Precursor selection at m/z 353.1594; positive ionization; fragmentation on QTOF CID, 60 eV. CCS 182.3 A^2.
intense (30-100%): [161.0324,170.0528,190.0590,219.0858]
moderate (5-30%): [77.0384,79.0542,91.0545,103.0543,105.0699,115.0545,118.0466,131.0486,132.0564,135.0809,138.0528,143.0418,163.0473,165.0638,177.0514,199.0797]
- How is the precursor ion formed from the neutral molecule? [M+H]+
- Formulas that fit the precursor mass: C15H24F3N2O2P (-1.8 ppm), C17H19F3N4O (+2.9 ppm), C16H29FO3S2 (-5.9 ppm), C16H21FN4O4 (-7.3 ppm); 60 CHNOPSFCl formulas within 10 ppm
- Provide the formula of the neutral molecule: C17H19F3N4O
- What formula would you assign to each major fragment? 219.0858 C8H10F3N4+, 190.0590 C7H7F3N3+, 170.0528 C7H6F2N3+, 161.0324 C6H4F3N2+, 115.0545 C9H7+, 105.0699 C8H9+, 103.0543 C8H7+, 91.0545 C7H7+
- Marker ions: 91.0545 = benzyl/tropylium; 77.0384 = phenyl
- What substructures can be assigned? methoxy; benzene ring; pyrimidine; trifluoromethyl
- Output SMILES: COc1ccc2c(c1)CN(c1nc(N(C)C)cc(C(F)(F)F)n1)CC2
